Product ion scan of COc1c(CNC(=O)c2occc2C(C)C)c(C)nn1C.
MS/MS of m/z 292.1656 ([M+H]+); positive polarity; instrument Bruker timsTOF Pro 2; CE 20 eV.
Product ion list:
127.0873: 0.38
137.0609: 0.06
139.0874: 1.00
292.1661: 0.32
CCS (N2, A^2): 172.3
